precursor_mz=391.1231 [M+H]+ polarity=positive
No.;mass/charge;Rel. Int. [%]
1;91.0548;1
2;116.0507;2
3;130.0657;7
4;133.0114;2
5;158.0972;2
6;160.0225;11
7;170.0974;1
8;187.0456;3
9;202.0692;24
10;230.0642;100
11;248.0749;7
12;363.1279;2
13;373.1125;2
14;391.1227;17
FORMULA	C21H18N4O2S
SMILES	CC(C)c1ccc(-c2nc(C(=O)Nc3cccc(-c4nnco4)c3)cs2)cc1
NAME	N-[3-(1,3,4-oxadiazol-2-yl)phenyl]-2-[4-(propan-2-yl)phenyl]-1,3-thiazole-4-carboxamide
INSTRUMENT	Bruker timsTOF Pro 2
COLLISION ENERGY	stepped 20/40/60 eV
CCS	202.5
